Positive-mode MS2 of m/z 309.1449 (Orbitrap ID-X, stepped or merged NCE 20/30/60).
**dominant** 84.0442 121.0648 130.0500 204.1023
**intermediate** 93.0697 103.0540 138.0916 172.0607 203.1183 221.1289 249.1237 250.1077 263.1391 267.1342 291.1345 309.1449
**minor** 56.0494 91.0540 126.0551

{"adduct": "[M+H]+", "candidate_formulas": "C15H20N2O5 (+1.3 ppm), C16H16N6O (-3.0 ppm), C18H19F3O (-3.8 ppm), C10H21ClF4N4 (-4.8 ppm); 18 CHNOPSFCl formulas within 5 ppm", "formula": "C15H20N2O5", "fragments": "204.1023 C12H14NO2+, 121.0648 C8H9O+, 84.0442 C4H6NO+", "class": "1-hydroxy-2-unsubstituted benzenoids", "smiles": "CC(=O)NC(CCC(=O)O)C(=O)NCCc1ccc(O)cc1"}
